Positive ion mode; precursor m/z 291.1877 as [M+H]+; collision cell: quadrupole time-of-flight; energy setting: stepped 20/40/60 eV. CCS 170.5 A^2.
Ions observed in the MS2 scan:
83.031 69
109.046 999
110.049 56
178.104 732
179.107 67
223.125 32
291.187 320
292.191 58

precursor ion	C17H24FN2O+
fragments	223.125 C12H16FN2O+; 178.104 C11H13FN+; 109.046 C7H6F+
diagnostic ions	109.046 = fluorobenzyl
formula	C17H23FN2O
rdbe	7
smiles	CC(NC(=O)C1CCCN1Cc1ccc(F)cc1)C1CC1
name	N-(1-cyclopropylethyl)-1-[(4-fluorophenyl)methyl]pyrrolidine-2-carboxamide
